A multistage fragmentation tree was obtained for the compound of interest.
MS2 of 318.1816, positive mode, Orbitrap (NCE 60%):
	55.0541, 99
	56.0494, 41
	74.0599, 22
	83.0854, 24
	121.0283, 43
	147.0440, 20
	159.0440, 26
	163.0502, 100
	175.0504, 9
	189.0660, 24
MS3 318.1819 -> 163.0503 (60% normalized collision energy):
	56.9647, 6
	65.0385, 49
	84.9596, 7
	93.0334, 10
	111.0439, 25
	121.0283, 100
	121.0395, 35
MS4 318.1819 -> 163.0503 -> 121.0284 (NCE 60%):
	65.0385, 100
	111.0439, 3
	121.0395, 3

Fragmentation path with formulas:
C17H24N3O3+ -(C9H17NO)-> C8H7N2O2+ -(CH2N2)-> C7H5O2+
Question: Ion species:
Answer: [M+H]+
Question: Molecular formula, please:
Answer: C17H23N3O3
Question: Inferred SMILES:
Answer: OC(CNC1CCCCC1)COc1ccc(-c2nnco2)cc1
